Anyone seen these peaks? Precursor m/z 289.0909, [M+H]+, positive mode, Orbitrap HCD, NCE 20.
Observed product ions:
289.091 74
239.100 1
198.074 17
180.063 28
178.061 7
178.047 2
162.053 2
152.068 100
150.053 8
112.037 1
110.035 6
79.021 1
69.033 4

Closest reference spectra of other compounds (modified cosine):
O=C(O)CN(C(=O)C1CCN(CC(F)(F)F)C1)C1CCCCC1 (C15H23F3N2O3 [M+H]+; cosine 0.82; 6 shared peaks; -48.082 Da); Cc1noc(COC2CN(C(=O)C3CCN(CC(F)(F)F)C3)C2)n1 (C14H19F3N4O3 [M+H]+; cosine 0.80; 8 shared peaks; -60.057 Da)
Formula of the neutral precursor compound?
C11H11F3N4O2
Best-matching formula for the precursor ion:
C11H12F3N4O2+
Main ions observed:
178.061 C8H8N3O2+; 152.068 C6H9F3N+; 150.053 C6H7F3N+; 110.035 C4H4N3O+
Q: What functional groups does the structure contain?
tertiary amine, pyrrolidine, trifluoromethyl
Output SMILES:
c1(-c2noc(C3CCN(CC(F)(F)F)C3)n2)cocn1
